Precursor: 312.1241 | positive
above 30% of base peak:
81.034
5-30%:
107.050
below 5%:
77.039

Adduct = [M+H]+
Formula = C18H17NO4
Fragments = 107.050 C7H7O+; 81.034 C5H5O+
Rdbe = 11
Smiles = O=C(COc1ccccc1)N(Cc1ccco1)Cc1ccco1
Instrument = Bruker timsTOF Pro 2
Collision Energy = 40 eV
